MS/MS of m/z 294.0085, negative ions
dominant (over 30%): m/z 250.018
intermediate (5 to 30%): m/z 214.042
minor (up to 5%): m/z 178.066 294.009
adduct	[M-H]-
neutral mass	295.0167
formula	C14H11Cl2NO2
precursor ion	C14H10Cl2NO2-
neutral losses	CO2 (carbon dioxide) to 250.018
name	diclofenac
smiles	O=C(O)Cc1ccccc1Nc1c(Cl)cccc1Cl
instrument	Orbitrap ID-X, MSn scans merged into one pseudo-MS2
collision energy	merged NCE 15/20/40/60
